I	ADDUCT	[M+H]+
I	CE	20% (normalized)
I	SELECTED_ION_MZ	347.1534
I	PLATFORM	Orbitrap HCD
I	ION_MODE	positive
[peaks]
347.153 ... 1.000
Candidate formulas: C17H22N4O2S (-0.6 ppm), C14H26ClF3N2S (+1.1 ppm), C25H18N2 (-2.5 ppm), C11H28Cl2N6S (-3.5 ppm); 34 CHNOPSFCl formulas within 5 ppm
Deduce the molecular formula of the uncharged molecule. C17H22N4O2S
